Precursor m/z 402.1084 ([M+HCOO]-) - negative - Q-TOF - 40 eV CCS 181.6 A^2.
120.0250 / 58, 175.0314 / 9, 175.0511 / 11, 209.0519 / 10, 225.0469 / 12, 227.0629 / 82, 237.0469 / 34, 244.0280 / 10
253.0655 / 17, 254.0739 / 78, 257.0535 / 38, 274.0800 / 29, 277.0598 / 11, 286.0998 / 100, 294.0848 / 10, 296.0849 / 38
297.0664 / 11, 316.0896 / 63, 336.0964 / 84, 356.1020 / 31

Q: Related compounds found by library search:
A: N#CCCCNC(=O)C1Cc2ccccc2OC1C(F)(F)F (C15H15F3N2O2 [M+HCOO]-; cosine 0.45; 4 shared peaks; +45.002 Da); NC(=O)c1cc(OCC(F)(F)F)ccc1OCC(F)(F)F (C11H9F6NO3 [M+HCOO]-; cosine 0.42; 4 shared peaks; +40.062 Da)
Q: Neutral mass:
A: 357.1100
Q: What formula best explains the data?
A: C16H15F4N3O2
Q: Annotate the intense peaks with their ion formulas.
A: 336.0964 C16H13F3N3O2-, 316.0896 C16H12F2N3O2-, 286.0998 C15H13FN3O2-, 254.0739 C14H9FN3O-, 227.0629 C13H8FN2O-
Q: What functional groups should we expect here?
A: amide; nitrile; benzene ring; piperidine; trifluoromethyl; aryl fluoride
Q: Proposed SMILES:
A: CC(=O)NC1CCC(C(F)(F)F)N(C(=O)c2ccc(F)c(C#N)c2)C1
Q: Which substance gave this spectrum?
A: N-[1-(3-cyano-4-fluorobenzoyl)-6-(trifluoromethyl)piperidin-3-yl]acetamide
